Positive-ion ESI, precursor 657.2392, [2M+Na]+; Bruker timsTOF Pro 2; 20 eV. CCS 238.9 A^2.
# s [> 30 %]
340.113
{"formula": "C15H18F3NO3"}
